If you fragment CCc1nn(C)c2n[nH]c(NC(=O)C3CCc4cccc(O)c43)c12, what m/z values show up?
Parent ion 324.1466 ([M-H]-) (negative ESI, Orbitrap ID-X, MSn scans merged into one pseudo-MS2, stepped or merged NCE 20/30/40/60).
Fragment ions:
149.083 [1000], 134.060 [554], 119.036 [536], 64.019 [521], 65.014 [244], 131.050 [151]
41.014 [115], 324.146 [71]
